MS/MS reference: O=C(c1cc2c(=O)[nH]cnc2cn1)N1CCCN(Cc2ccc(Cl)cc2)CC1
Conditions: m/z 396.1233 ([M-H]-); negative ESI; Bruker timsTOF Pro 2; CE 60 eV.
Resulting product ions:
- {270.0996, 56%} <C13H12N5O2->
- {243.0881, 8%} <C12H11N4O2->
- {227.0570, 7%} <C11H7N4O2->
- {215.0575, 66%} <C10H7N4O2->
- {214.0490, 13%}
- {201.0417, 17%} <C9H5N4O2->
- {199.0263, 8%} <C9H3N4O2->
- {187.0629, 11%} <C9H7N4O->
- {173.0490, 10%}
- {172.0512, 13%}
- {159.0437, 100%}
- {145.0278, 72%}
CCS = 197.8
